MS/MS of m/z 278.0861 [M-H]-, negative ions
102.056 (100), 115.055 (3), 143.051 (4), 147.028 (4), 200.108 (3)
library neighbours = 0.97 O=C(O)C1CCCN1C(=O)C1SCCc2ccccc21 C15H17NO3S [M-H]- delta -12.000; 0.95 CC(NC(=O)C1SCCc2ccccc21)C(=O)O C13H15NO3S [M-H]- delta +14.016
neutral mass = 279.0929
formula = C14H17NO3S
fragments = 147.028 C9H7S-, 143.051 C10H7O-, 102.056 C4H8NO2-
smiles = CC(C(=O)O)N(C)C(=O)C1SCCc2ccccc21
name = 2-[1-(3,4-dihydro-1H-2-benzothiopyran-1-yl)-N-methylformamido]propanoic acid
instrument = Bruker timsTOF Pro 2
collision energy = 40 eV
ccs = 166.6
